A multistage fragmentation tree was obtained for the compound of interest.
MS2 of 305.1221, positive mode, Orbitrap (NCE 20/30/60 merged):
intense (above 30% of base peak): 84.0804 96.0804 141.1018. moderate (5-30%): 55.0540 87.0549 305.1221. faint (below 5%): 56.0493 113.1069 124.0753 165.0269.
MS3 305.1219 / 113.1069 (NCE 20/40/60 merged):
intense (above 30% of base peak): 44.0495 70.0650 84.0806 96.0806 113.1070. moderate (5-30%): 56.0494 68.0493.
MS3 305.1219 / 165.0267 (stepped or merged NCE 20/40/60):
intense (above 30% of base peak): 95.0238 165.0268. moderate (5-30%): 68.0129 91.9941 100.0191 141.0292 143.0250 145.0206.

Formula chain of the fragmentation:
C12H16F3N4O2+, minus C6H3F3N2O2 gives C6H13N2+
C12H16F3N4O2+, minus C7H12N2O gives C5H4F3N2O+
Ionized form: [M+H]+. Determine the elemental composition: C12H15F3N4O2. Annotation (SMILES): NC(=O)CN1CCC(Oc2nccc(C(F)(F)F)n2)CC1.
